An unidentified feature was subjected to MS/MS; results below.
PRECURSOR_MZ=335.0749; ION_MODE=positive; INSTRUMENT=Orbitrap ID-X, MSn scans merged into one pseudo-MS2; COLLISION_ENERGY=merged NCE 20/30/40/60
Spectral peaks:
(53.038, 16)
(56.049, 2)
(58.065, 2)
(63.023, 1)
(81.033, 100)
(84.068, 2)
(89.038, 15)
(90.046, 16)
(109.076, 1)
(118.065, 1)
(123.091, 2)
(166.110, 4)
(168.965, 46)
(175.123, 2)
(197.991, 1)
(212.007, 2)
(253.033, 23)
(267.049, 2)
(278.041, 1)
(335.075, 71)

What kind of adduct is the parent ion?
[M+H]+
Neutral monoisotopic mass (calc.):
334.0681
Precursor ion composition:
C16H20BrN2O+
Assigned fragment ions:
253.033 C11H14BrN2+, 168.965 C7H6Br+, 166.110 C9H14N2O+, 90.046 C7H6+, 89.038 C7H5+, 81.033 C5H5O+, 53.038 C4H5+
Calculated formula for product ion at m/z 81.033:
C5H5O+
Which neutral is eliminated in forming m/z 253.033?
C5H6O
Formula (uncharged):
C16H19BrN2O
Q: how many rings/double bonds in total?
8
Can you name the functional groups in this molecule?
tertiary amine, benzene ring, piperazine, furan, aryl bromide
In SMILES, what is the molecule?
Brc1ccccc1CN1CCN(Cc2ccco2)CC1
